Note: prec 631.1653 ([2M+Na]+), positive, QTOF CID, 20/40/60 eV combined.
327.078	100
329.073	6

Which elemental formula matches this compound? C15H16N2O3S
Can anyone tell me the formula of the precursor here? C30H32N4NaO6S2+
What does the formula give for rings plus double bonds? 9
